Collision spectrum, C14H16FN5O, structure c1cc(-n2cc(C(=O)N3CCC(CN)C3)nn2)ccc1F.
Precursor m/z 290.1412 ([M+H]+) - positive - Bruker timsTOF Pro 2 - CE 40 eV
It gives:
m/z = 164.051, 162.035, 134.040, 136.056, 122.041, 109.045, 82.065, 84.081
abundance = 100, 48, 22, 15, 14, 14, 12, 11
CCS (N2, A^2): 172.6
